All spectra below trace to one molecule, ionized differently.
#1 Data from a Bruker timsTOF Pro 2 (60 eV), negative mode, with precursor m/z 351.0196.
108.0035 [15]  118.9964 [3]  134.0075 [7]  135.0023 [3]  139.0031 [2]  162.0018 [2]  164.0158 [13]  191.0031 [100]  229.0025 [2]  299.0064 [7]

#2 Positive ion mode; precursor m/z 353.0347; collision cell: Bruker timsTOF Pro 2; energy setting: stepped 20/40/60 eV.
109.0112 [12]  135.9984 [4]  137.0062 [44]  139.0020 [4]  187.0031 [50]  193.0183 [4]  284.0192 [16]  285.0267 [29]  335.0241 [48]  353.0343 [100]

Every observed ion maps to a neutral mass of 352.0269 from 351.0196 as [M-H]-; 352.0274 from 353.0347 as [M+H]+.
formula: C14H10F2N4OS2
fragments: from the [M+H]+ precursor, 335.0241 C14H9F2N4S2+; 285.0267 C13H9N4S2+; 187.0031 C8H5F2OS+; 137.0062 C7H5OS+; 109.0112 C6H5S+
smiles: O=C(Nc1nnc(-c2cccs2)[nH]1)c1ccc(SC(F)F)cc1
name: 4-[(difluoromethyl)sulfanyl]-N-[5-(thiophen-2-yl)-4H-1,2,4-triazol-3-yl]benzamide
